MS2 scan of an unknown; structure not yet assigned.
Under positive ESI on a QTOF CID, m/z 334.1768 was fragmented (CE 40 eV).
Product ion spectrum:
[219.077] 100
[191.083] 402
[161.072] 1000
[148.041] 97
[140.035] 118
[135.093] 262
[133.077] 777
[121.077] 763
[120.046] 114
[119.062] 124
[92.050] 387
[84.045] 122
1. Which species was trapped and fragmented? [M+H]+
2. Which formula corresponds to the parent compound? C17H23N3O4
3. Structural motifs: amide; lactam; pyridine; morpholine
4. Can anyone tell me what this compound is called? rac-(5R,6S)-4-methyl-6-(2-methyl-1,4-oxazepane-4-carbonyl)-5-(pyridin-3-yl)morpholin-3-one
5. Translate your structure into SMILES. CC1CN(C(=O)C2OCC(=O)N(C)C2c2cccnc2)CCCO1
